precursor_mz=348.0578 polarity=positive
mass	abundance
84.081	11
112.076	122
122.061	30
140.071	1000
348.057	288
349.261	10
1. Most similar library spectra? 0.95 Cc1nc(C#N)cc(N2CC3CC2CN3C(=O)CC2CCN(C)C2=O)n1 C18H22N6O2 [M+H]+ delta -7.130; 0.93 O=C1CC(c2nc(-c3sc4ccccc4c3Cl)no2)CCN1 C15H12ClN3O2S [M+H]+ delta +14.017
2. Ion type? [M+H]+
3. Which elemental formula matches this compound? C16H14ClN3O2S
4. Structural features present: lactam, benzene ring, thiophene, aryl chloride
5. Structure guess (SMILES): CN1CCC(c2nc(-c3sc4ccccc4c3Cl)no2)CC1=O
6. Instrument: Bruker timsTOF Pro 2
7. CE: 20 eV
